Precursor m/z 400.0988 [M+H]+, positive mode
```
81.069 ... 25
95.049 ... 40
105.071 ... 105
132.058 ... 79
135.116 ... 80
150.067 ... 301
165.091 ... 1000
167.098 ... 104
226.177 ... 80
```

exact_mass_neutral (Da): 399.0907
Molecular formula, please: C18H22ClNO5S
Peak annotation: 165.091 C10H13O2+; 105.071 C8H9+; 95.049 C6H7O+
Putative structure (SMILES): CCOc1ccc(Cl)cc1S(=O)(=O)NCCc1ccc(OC)c(OC)c1
What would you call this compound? 5-chloro-N-[2-(3,4-dimethoxyphenyl)ethyl]-2-ethoxybenzene-1-sulfonamide
Instrument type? Bruker timsTOF Pro 2
Collision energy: 40 eV
Collision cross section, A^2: 198.0
